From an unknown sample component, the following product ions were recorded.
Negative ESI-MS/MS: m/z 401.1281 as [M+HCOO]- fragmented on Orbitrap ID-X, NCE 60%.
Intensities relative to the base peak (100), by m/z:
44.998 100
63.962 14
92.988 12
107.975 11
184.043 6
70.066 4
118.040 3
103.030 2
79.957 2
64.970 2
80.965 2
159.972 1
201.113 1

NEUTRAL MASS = 356.1307
PRECURSOR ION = C19H21N4O4S-
FRAGMENTS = 184.043 C8H10NO2S-; 92.988 CH3NO2S-; 70.066 C4H8N-; 63.962 O2S-
FORMULA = C18H20N4O2S
RDBE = 11
GROUPS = aniline nitrogen; nitrile; sulfonamide; benzene ring; pyridine; pyrrolidine
SMILES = CN(C1CCN(c2ccc(C#N)nc2)C1)S(=O)(=O)Cc1ccccc1
